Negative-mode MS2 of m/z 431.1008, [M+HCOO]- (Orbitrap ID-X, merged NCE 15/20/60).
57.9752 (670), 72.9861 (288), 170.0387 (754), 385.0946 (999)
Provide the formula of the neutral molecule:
C16H17F3N4O2S
Determine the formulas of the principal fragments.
385.0946 C16H16F3N4O2S-
Proposed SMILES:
CC(NC(=O)Nc1nnc(C2CCCO2)s1)c1cccc(C(F)(F)F)c1
